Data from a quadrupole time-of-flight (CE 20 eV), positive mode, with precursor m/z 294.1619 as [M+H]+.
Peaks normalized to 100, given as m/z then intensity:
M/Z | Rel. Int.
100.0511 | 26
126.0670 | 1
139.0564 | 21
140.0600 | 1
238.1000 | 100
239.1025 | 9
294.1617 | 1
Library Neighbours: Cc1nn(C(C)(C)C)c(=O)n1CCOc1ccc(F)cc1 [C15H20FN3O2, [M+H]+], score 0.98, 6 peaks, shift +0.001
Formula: C15H20FN3O2
Smiles: O(CCn1c(C)nn(C(C)(C)C)c1=O)c1cccc(F)c1
